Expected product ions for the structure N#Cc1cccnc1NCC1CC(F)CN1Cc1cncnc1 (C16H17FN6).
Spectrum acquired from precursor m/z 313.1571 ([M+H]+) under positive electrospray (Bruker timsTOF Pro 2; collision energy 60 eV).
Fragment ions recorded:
78.034 6
80.050 30
88.056 4
93.046 100
94.066 3
95.061 19
103.030 29
105.046 13
120.057 17
131.061 5
132.057 18
142.053 3
144.056 13
155.061 5
156.057 3
158.073 13
168.069 7
169.066 3
182.072 14
183.080 14
